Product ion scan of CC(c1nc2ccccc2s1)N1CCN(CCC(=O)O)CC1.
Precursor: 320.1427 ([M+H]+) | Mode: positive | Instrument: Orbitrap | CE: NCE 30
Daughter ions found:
intense (30-100%): 185.1281 [C9H17N2O2+]
moderate (5-30%): 84.0804 [C5H10N+] 112.0992 [C6H12N2+] 141.1383 [C8H17N2+]
faint (0-5%): 156.0890 [C7H12N2O2+]
